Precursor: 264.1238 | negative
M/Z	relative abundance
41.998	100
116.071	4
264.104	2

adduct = [M-H]-
candidate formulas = C12H21F2NOS (-0.4 ppm), C14H19NO4 (-1.3 ppm), C8H20N5O3P (+2.6 ppm), C7H19N7O2S (-3.8 ppm); 7 CHNOPSFCl formulas within 5 ppm
formula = C14H19NO4
fragments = 116.071 C5H10NO2-, 41.998 CNO-
diagnostic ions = 41.998 = cyanate
smiles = CC(C)(C)OC(=O)NCC(C(=O)O)c1ccccc1
instrument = Orbitrap ID-X
collision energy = NCE 20
